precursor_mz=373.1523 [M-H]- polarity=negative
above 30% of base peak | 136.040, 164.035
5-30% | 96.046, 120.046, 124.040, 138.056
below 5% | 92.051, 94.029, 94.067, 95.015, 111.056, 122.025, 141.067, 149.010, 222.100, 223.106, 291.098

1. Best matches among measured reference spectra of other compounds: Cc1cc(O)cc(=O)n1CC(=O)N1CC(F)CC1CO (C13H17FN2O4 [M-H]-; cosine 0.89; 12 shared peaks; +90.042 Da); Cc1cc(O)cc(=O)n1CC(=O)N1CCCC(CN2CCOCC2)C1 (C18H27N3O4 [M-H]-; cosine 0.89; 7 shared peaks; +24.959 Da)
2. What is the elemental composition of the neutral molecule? C18H22N4O5
3. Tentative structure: Cc1cc(O)cc(=O)n1CC(=O)N1CCOC(C)C1c1nc(C2CC2)no1
4. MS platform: Bruker timsTOF Pro 2
5. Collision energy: 40 eV
6. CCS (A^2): 185.9
